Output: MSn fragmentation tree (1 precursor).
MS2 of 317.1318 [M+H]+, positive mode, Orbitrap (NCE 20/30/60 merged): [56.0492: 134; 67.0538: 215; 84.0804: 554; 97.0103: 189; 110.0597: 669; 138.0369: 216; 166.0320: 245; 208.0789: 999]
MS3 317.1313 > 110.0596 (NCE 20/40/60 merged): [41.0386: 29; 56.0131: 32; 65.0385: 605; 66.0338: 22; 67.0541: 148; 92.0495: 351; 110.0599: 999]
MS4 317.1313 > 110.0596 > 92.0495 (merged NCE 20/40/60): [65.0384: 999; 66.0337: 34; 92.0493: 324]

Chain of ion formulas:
C17H21N2O2S+ -(C11H13NOS)-> C6H8NO+ -(H2O)-> C6H6N+
Question: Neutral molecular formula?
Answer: C17H20N2O2S
Question: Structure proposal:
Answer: C(C(=O)N1CCC(Oc2cccc(C)n2)CC1)c1cccs1
